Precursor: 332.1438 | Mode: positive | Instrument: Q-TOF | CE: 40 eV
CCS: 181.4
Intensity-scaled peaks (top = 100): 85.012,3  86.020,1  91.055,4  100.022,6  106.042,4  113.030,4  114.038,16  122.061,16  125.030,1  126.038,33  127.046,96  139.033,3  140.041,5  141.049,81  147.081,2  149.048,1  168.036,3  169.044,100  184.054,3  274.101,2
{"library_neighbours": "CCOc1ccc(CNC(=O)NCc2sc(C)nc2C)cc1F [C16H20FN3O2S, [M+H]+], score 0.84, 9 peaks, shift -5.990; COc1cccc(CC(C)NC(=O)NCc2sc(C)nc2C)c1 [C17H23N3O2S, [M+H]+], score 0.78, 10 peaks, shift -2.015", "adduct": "[M+H]+", "formula": "C17H21N3O2S", "smiles": "C=CCOc1ccccc1CNC(=O)NCc1sc(C)nc1C"}
